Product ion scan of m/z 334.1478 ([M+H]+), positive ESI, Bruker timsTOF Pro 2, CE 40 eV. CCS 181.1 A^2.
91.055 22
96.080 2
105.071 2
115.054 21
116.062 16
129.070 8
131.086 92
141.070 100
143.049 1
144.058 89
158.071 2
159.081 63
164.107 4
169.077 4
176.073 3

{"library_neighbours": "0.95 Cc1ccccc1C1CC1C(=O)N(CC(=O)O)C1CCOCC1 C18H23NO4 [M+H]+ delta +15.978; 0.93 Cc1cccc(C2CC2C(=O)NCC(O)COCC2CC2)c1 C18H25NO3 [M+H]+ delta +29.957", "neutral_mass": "333.1399", "candidate_formulas": "C18H23NO3S (+2.0 ppm), C12H24N5O2PS (+5.1 ppm), C11H20FN7O2S (+6.6 ppm), C8H18F3N7O4 (+9.9 ppm); 48 CHNOPSFCl formulas within 10 ppm", "formula": "C18H23NO3S", "groups": "amide; sulfone; benzene ring", "name": "N-(1,1-dioxo-1lambda6-thiolan-3-yl)-2-(3-methylphenyl)-N-(prop-2-en-1-yl)cyclopropane-1-carboxamide", "smiles": "C=CCN(C(=O)C1CC1c1cccc(C)c1)C1CCS(=O)(=O)C1"}
